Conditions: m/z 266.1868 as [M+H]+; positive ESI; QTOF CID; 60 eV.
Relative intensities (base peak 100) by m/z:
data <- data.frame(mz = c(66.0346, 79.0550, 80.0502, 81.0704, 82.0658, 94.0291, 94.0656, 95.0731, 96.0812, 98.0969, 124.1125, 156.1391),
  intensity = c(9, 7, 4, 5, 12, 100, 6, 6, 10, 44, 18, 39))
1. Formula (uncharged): C14H23N3O2
2. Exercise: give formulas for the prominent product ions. 156.1391 C9H18NO+; 98.0969 C6H12N+; 94.0291 C5H4NO+
3. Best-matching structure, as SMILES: COCCN1CCC(CNC(=O)c2ccc[nH]2)CC1
